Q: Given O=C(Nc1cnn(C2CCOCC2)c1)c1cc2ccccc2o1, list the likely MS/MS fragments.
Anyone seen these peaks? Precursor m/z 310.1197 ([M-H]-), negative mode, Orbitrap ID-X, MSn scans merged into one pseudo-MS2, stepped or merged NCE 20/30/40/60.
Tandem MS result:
m/e: 41.003 41.998 81.033 108.020 117.034 166.098 192.078 210.088 310.120
I(rel): 25 3 3 55 100 12 2 3 41
assignment: [C2HO-] [CNO-] [C3H3N3-] [C4H2N3O-] [C8H5O-] [C8H12N3O-] [C9H10N3O2-] - [C17H16N3O3-]
